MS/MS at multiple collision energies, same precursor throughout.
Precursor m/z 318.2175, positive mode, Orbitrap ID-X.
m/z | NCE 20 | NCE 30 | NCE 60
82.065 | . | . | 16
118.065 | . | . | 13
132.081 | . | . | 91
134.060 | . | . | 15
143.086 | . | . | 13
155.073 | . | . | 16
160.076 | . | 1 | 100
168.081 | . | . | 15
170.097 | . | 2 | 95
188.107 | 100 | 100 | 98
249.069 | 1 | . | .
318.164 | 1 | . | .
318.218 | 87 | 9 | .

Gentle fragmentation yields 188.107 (C12H14NO+) as the main ion, while stronger fragmentation makes 160.076 (C10H10NO+) the main ion.
Name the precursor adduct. [M+H]+. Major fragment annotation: 188.107 C12H14NO+; 170.097 C12H12N+; 168.081 C12H10N+; 160.076 C10H10NO+; 155.073 C11H9N+; 143.086 C11H11+; 134.060 C8H8NO+; 132.081 C9H10N+. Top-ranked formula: C18H27N3O2. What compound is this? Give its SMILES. C1CN(C)CC(CNC(=O)c2ccccc2N2CCCCC2)O1.
